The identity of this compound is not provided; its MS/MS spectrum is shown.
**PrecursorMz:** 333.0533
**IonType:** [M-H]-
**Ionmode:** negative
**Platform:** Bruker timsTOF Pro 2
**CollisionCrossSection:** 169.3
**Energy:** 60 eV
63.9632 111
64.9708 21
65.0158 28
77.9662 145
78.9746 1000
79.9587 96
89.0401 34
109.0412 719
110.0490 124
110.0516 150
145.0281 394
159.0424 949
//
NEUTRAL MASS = 334.0599
PRECURSOR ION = C13H12F3N2O3S-
FRAGMENTS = 159.0424 C8H6F3-, 145.0281 C7H4F3-, 110.0490 C5H6N2O-, 109.0412 C5H5N2O-, 77.9662 NO2S-
FORMULA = C13H13F3N2O3S
RDBE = 7
GROUPS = aniline nitrogen, sulfonamide, benzene ring, trifluoromethyl
SMILES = Cc1noc(NS(=O)(=O)Cc2cccc(C(F)(F)F)c2)c1C
